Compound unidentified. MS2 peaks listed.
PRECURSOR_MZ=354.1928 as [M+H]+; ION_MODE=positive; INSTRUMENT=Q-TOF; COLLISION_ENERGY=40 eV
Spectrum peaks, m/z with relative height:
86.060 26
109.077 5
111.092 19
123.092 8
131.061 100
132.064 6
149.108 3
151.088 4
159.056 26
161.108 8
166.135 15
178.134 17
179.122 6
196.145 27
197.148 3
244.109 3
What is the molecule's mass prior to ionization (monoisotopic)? 353.1852. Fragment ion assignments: 196.145 C10H18N3O+; 159.056 C9H7N2O+; 131.061 C8H7N2+; 111.092 C6H11N2+; 86.060 C4H8NO+. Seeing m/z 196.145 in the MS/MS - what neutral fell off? C9H6N2O. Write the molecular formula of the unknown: C19H23N5O2. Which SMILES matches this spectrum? C1(NC(=O)Cc2ccc3[nH]ncc3c2)CCOC1c1c(C)nn(C)c1C.
